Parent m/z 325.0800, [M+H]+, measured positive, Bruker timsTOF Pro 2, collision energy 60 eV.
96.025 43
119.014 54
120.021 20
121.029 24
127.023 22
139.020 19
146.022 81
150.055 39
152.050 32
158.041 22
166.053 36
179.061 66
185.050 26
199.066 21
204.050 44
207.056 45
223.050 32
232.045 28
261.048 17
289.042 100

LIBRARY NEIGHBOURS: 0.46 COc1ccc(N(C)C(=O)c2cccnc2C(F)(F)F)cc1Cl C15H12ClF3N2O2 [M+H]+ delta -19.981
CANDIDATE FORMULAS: C15H11F3N2O3 (+1.7 ppm), C9H13FN4O8 (+3.0 ppm), C11H20Cl2F2O4 (+6.3 ppm); 90 CHNOPSFCl formulas within 10 ppm
FORMULA: C15H11F3N2O3
FRAGMENTS: 289.042 C14H7F2N2O3+; 223.050 C13H7N2O2+; 207.056 C13H7N2O+; 204.050 C8H7F3N2O+; 179.061 C12H7N2+; 150.055 C8H8NO2+; 146.022 C6H3F3N+; 121.029 C7H5O2+
SMILES: c1ccnc(C(F)(F)F)c1C(=O)N(C)c1ccc2c(c1)OCO2
